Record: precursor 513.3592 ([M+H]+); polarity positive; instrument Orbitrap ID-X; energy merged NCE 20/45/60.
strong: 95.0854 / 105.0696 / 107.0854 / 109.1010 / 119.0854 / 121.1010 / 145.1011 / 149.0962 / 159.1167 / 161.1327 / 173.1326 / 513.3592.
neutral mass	512.3502
formula	C32H48O5
smiles	CC(=O)OC1CCC2(C)C(CCC3(C)C2C(=O)C=C2C4C(C)C(C)CCC4(C)CCC23C)C1(C)C(=O)O
name	AKBA
main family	Burseraceae
